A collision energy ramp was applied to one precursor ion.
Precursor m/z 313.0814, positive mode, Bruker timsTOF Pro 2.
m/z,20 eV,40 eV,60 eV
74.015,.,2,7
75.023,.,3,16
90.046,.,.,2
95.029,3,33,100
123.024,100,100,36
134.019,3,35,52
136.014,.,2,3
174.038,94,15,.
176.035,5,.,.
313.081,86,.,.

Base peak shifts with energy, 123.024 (C7H4FO+) first, then 95.029 (C6H4F+) at the top of the ramp.
Q: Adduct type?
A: [M+H]+
Q: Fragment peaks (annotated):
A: 174.038 C10H8NS+, 123.024 C7H4FO+, 95.029 C6H4F+, 75.023 C6H3+
Q: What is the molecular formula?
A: C17H13FN2OS
Q: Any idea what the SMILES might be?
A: c1cc(C(=O)NCc2nc(-c3ccccc3)cs2)ccc1F
Q: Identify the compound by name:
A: 4-fluoro-N-[(4-phenyl-1,3-thiazol-2-yl)methyl]benzamide
